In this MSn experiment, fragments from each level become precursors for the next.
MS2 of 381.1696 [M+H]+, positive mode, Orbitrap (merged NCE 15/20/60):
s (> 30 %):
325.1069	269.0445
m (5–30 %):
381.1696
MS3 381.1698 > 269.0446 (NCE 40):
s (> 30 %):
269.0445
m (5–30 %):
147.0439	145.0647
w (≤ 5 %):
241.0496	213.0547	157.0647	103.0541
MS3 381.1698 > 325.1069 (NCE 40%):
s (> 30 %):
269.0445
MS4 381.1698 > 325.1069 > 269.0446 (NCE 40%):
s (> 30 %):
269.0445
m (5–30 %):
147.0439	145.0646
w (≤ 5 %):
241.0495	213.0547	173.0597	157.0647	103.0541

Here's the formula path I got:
C23H25O5+ -(C8H16)-> C15H9O5+
C23H25O5+ -(C4H8)-> C19H17O5+ -(C4H8)-> C15H9O5+
1. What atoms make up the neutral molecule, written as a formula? C23H24O5
2. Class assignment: Organoheterocyclic compounds / Benzopyrans
3. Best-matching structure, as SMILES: CC(C)=CCc1c(O)c(CC=C(C)C)c2oc3c(O)cccc3c(=O)c2c1O
4. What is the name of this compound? 8-Desoxygartanin
